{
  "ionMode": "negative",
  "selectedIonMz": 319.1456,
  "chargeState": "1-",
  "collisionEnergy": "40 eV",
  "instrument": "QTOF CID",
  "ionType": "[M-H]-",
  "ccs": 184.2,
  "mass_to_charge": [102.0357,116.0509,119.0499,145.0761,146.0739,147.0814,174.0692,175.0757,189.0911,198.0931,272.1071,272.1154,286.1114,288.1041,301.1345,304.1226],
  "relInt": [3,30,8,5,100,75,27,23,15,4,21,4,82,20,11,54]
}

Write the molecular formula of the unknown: C20H20N2O2
Propose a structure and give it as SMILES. CN(Cc1ccc(C#N)cc1)C(=O)c1cc2c(cc1O)CCCC2
